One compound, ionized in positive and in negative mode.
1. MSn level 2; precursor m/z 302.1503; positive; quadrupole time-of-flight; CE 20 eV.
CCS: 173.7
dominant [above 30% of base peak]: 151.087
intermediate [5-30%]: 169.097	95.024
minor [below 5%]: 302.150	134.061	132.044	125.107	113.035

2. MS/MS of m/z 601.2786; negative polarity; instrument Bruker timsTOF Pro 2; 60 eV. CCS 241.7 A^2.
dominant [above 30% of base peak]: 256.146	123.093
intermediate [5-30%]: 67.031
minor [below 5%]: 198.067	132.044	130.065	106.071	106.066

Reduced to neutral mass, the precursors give 301.1430 from 302.1503 as [M+H]+, 301.1429 from 601.2786 as [2M-H]-.
Question: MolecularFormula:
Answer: C16H19N3O3
Question: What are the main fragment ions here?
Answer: from the [2M-H]- precursor, 256.146 C15H18N3O-, 123.093 C7H11N2-, 67.031 C3H3N2-
Question: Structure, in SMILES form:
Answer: CC(C)Cn1cc(C(=O)Nc2ccccc2CC(=O)O)cn1
